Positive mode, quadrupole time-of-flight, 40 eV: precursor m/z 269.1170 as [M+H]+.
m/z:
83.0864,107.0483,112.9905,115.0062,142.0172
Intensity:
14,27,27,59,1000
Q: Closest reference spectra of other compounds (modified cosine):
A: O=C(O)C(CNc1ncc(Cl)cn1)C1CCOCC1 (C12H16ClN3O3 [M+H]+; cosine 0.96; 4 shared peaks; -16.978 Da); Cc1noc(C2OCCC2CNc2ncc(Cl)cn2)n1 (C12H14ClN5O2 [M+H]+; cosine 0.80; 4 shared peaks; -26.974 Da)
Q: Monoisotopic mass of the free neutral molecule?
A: 268.1091
Q: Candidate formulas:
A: C12H17ClN4O (+2.4 ppm), C12H16F4O2 (+4.0 ppm), C10H21O6P (+8.0 ppm), C8H21N4O2PS (-9.5 ppm); 25 CHNOPSFCl formulas within 10 ppm
Q: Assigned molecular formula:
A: C12H17ClN4O
Q: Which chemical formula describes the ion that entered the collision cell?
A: C12H18ClN4O+
Q: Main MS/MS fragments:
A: 142.0172 C5H5ClN3+, 115.0062 C4H4ClN2+
Q: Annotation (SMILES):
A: O=C(CNc1ncc(Cl)cn1)NC1CCCCC1
